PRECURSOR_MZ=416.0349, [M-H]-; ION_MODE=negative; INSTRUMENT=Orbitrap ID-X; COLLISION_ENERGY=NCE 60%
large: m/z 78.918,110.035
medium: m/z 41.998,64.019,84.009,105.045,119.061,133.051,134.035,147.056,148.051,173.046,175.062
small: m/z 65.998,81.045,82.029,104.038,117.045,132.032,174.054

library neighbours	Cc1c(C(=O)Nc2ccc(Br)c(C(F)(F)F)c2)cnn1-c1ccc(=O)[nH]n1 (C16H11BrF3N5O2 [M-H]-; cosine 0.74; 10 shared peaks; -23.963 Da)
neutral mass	417.0437
formula	C17H16BrN5O3
fragments	175.062 C8H7N4O-, 173.046 C8H5N4O-, 148.051 C7H6N3O-, 134.035 C6H4N3O-, 133.051 C6H5N4-, 78.918 Br-, 64.019 C4H2N-, 41.998 CNO-
diagnostic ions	78.918 = bromide, 41.998 = cyanate
smiles	Cc1c(C(=O)NCC(O)c2cccc(Br)c2)cnn1-c1ccc(=O)[nH]n1
